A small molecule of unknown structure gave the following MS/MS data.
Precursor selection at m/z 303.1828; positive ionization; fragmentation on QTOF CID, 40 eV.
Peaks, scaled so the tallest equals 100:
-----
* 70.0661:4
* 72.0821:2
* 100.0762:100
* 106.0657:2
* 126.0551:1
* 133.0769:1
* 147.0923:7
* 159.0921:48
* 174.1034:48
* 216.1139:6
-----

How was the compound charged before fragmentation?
[M+H]+
State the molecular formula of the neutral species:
C16H22N4O2
Putative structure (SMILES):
Cc1ccc2c(c1)nc(CNC(=O)CN1CCOCC1)n2C
